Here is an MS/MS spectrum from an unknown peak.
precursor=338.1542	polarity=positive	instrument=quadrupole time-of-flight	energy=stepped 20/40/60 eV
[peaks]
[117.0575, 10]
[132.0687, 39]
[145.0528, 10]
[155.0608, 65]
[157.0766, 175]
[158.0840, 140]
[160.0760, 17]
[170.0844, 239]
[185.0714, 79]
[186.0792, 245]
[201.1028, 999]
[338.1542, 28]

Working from [M+H]+: M = 338.1542 - 1.0073 = 337.1469 Da.
47 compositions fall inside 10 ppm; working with C16H23N3O3S (+2.7 ppm; RDBE 7).
Working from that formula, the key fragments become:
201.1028 C12H13N2O+, loss of C4H11NO2S
186.0792 C11H10N2O+, loss of C5H14NO2S
185.0714 C11H9N2O+, loss of C5H15NO2S
158.0840 C10H10N2+, loss of C6H14NO3S
157.0766 C10H9N2+, loss of C6H15NO3S
The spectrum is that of N-[(4-methoxyphenyl)(1-methyl-1H-imidazol-2-yl)methyl]butane-1-sulfonamide, C16H23N3O3S, SMILES CCCCS(=O)(=O)NC(c1ccc(OC)cc1)c1nccn1C.
